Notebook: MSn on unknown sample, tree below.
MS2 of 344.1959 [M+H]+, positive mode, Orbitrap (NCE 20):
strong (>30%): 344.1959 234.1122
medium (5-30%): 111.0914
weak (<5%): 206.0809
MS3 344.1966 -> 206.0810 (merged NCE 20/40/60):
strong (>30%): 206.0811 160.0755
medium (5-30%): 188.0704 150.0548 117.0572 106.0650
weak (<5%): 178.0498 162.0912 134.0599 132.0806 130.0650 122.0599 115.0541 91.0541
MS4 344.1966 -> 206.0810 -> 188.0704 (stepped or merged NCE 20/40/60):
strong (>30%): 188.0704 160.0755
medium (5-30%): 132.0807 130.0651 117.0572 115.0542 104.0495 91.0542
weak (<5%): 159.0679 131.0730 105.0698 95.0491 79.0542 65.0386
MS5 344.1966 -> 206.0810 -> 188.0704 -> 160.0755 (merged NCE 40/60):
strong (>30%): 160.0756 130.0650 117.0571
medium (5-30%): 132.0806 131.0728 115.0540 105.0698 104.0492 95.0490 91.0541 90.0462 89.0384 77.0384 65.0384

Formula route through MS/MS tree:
C19H26N3O3+ -(C8H14N2)-> C11H12NO3+ -(H2O)-> C11H10NO2+ -(CO)-> C10H10NO+
Suggest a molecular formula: C19H25N3O3. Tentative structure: CCOC(=O)C1=C(C)NC2=C(C(=O)CCC2)C1c1cnn(CC)c1C.
